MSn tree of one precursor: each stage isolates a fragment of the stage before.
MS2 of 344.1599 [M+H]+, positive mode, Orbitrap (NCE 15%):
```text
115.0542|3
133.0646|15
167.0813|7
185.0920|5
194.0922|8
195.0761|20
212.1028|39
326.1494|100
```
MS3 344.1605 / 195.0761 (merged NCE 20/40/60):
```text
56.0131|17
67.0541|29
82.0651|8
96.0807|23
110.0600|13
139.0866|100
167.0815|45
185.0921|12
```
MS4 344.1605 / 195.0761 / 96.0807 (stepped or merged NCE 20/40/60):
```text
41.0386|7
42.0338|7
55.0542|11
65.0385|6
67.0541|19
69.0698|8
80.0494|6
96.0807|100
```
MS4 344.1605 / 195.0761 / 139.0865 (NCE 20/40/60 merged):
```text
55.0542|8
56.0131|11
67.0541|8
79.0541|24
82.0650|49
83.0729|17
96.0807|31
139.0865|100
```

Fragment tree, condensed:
C18H22N3O4+, minus C9H11NO gives C9H11N2O3+, minus C3HNO3 gives C6H10N+
C18H22N3O4+, minus C9H11NO gives C9H11N2O3+, minus C2O2 gives C7H11N2O+
Question: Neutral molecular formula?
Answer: C18H21N3O4
Question: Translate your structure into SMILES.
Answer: O=C(CN1C(=O)NC2(CCCC2)C1=O)NC1c2ccccc2CC1O
